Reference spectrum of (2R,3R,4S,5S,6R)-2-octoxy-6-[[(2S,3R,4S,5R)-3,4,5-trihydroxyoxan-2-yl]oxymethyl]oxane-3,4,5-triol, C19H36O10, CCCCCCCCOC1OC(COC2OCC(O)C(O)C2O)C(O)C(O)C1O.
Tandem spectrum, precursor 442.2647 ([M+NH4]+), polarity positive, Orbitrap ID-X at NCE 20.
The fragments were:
mz,intensity,formula
145.0498,100,C6H9O4+
133.0497,57,C5H9O4+
85.0285,48,C4H5O2+
127.0391,36,C6H7O3+
163.0605,33,C6H11O5+
97.0285,30,C5H5O2+
115.0392,27,C5H7O3+
73.0284,25,C3H5O2+
259.0817,17,C11H15O7+
241.0713,15,C11H13O6+
223.0607,12,
295.1032,6,C11H19O9+
